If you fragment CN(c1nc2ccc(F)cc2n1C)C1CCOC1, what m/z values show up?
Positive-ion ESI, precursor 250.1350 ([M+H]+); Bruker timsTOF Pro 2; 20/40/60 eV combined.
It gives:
Tall [> 30 %]: 250.137 | Medium [5–30 %]: 137.051,149.051,164.063,165.070,178.079,180.094,190.078 | Short [≤ 5 %]: 136.044,151.066,175.055,179.086
CCS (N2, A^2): 153.3
